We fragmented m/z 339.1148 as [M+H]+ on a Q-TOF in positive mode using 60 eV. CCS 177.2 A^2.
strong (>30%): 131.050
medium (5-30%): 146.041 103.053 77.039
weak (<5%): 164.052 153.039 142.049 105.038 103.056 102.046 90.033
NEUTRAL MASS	338.1067
FORMULA	C19H15FN2O3
FRAGMENTS	164.052 C9H7FNO+; 146.041 C9H5FN+; 103.053 C8H7+; 77.039 C6H5+
SMILES	O=C(NCc1cc2ccccc2o1)C1CC(=O)Nc2cc(F)ccc21
